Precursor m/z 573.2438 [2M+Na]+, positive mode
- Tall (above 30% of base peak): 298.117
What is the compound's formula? C14H17N3O3. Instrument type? Bruker timsTOF Pro 2. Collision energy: stepped 20/40/60 eV. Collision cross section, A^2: 229.4.
